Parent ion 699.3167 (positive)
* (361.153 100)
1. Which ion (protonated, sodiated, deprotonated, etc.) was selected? [2M+Na]+
2. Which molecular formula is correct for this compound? C20H22N2O3
3. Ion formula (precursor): C40H44N4NaO6+
4. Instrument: Bruker timsTOF Pro 2
5. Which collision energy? 40 eV
6. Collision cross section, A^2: 264.3
